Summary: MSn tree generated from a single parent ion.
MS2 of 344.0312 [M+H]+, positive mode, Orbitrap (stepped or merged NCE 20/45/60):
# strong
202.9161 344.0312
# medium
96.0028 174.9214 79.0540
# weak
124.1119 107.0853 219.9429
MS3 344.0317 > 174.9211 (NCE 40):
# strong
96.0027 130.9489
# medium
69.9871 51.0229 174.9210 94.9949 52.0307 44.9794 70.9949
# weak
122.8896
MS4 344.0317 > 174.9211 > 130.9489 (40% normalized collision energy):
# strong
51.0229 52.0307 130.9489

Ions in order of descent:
C14H19BrNO2S+ -(C9H15NO2)-> C5H4BrS+ -(CS)-> C4H4Br+
What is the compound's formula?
C14H18BrNO2S
Proposed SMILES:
Cc1cc(C(=O)N2CCC3(CO)CCCC23)c(Br)s1
